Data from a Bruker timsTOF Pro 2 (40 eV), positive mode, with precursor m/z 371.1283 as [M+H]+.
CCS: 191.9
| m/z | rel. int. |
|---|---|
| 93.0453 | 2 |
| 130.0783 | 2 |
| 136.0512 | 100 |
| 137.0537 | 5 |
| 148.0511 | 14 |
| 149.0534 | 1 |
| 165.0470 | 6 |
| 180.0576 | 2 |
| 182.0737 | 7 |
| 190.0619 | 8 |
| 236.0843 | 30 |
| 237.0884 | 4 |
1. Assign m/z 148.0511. C7H6N3O+
2. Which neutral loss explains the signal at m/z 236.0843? C6H5N3O
3. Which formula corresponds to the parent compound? C19H19ClN4O2
4. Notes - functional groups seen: amide, benzene ring, pyridine, pyrrolidine, aryl chloride
5. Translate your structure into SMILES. O=C(CCn1nc2ccccn2c1=O)N1CCC(c2ccc(Cl)cc2)C1
6. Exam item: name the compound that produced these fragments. 2-{3-[3-(4-chlorophenyl)pyrrolidin-1-yl]-3-oxopropyl}-2H,3H-[1,2,4]triazolo[4,3-a]pyridin-3-one
